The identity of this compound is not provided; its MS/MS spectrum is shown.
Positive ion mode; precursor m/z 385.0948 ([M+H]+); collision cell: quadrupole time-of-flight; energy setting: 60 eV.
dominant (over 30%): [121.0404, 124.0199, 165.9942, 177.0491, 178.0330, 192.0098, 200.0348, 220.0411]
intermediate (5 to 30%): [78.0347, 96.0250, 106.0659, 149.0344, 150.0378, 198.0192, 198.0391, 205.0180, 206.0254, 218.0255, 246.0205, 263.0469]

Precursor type [M+H]+; M(neutral) = 385.0948 - 1.0073 = 384.0875 Da.
Elemental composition C16H15F3N4O2S (+1.9 ppm, RDBE 10), picked from 182 formulas within 10 ppm.
Annotated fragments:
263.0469 C10H10F3N2OS+, loss of C6H6N2O
246.0205 C10H7F3NOS+, loss of C6H9N3O
220.0411 C9H9F3NS+, loss of C7H7N3O2
218.0255 C9H7F3NS+, loss of C7H9N3O2
206.0254 C8H7F3NS+, loss of C8H9N3O2
192.0098 C7H5F3NS+, loss of C9H11N3O2
165.9942 C5H3F3NS+, loss of C11H13N3O2
149.0344 C7H5N2O2+, loss of C9H11F3N2S
Annotated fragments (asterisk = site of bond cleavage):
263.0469 *C(=O)N1CCCC(c2nc(C(F)(F)F)cs2)C1
220.0411 *CCCC(C*)c1nc(C(F)(F)F)cs1
218.0255 *CCCC(C*)c1nc(C(F)(F)F)cs1
165.9942 *C(*)c1nc(C(F)(F)F)cs1
Assigned: 5-{3-[4-(trifluoromethyl)-1,3-thiazol-2-yl]piperidine-1-carbonyl}pyridine-2-carboxamide / C16H15F3N4O2S / NC(=O)c1ccc(C(=O)N2CCCC(c3nc(C(F)(F)F)cs3)C2)cn1
